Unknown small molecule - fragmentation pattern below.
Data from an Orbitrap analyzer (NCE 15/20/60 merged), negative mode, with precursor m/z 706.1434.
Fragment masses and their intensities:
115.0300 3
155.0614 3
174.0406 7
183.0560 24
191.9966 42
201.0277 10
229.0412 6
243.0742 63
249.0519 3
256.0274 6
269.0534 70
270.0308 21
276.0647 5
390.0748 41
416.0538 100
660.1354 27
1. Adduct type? [M+HCOO]-
2. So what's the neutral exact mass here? 661.1452
3. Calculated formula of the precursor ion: C33H24ClF3N7O6-
4. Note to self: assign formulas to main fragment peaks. 660.1354 C32H22ClF3N7O4-; 191.9966 C8H3ClN3O-; 183.0560 C11H7N2O-
5. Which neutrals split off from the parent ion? CH2O2 (formic acid from the adduct) to 660.1354
6. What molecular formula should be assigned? C32H23ClF3N7O4
7. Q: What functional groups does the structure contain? amide; urea; benzene ring; pyridine; trifluoromethyl; aryl chloride
8. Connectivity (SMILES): O=C(Nc1cccc(-c2nc(-c3ccc(NC(=O)c4cccnc4)cc3Cl)no2)c1)Nc1ccc(NC(=O)C2CC2)c(C(F)(F)F)c1
9. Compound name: EGFR-IN-8
